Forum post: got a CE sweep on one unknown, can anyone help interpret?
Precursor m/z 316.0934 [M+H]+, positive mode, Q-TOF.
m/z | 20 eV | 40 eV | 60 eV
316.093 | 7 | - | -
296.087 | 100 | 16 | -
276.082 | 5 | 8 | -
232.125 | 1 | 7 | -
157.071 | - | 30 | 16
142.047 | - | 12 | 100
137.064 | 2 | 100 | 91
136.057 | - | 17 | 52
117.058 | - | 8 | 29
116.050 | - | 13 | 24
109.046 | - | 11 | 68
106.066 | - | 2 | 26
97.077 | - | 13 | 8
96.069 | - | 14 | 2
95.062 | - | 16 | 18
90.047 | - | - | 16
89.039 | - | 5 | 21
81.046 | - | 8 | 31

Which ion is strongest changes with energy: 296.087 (C13H15FN3O2S+) at the low end, 142.047 (C7H6F2N+) at the high end.
{"fragments": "296.087 C13H15FN3O2S+, 142.047 C7H6F2N+, 97.077 C5H9N2+, 96.069 C5H8N2+", "formula": "C13H15F2N3O2S", "smiles": "Cc1cnn(C)c1S(=O)(=O)Nc1cccc(C(C)(F)F)c1"}
